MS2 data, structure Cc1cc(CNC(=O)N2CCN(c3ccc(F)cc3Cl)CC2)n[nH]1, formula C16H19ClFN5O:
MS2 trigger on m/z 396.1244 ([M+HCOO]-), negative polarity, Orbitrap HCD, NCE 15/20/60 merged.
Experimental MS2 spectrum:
**above 30% of base peak** 44.9977; 136.0510 [C6H6N3O-]; 350.1189 [C16H18ClFN5O-]
**5-30%** 41.9980 [CNO-]
**below 5%** 396.1252
